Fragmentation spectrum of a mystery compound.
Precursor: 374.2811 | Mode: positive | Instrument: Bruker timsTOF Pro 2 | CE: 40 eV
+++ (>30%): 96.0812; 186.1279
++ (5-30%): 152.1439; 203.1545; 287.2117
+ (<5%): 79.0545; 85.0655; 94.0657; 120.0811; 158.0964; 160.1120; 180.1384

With [M+H]+ as the ion type, we get M = 374.2811 - 1.0073 = 373.2738.
Mass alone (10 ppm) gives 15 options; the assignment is C22H35N3O2, error +2.4 ppm, RDBE 7.
With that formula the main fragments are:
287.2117 C18H27N2O+, loss of morpholine (C4H9NO)
203.1545 C13H19N2+, loss of C9H17NO2
186.1279 C13H16N+, loss of C9H20N2O2
152.1439 C10H18N+, loss of C12H18N2O2
96.0812 C6H10N+, loss of C16H26N2O2
Matched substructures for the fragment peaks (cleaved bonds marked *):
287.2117 *Cc1ccccc1NCC1CCN(C(=O)CC(C)C)CC1
203.1545 *Cc1ccccc1NCC1CCN(*)CC1
96.0812 *CC1CCN(*)CC1
Annotation: CC(C)CC(=O)N1CCC(CNc2ccccc2CN2CCOCC2)CC1, C22H35N3O2
